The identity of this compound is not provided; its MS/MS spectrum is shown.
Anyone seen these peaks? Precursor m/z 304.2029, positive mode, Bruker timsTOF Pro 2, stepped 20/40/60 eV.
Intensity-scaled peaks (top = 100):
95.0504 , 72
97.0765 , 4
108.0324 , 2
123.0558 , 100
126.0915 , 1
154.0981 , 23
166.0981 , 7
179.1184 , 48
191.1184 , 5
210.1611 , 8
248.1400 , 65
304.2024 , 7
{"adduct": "[M+H]+", "neutral_mass": "303.1947", "precursor_ion": "C17H26N3O2+", "fragments": "248.1400 C13H18N3O2+; 179.1184 C10H15N2O+; 154.0981 C7H12N3O+; 123.0558 C6H7N2O+; 95.0504 C6H7O+", "neutral_losses": "C4H8 (butene) to 248.1400", "formula": "C17H25N3O2", "rdbe": "7", "groups": "amide, furan, pyrazole", "smiles": "CCc1c(C(=O)N(C)Cc2ccoc2C)cnn1C(C)(C)C"}
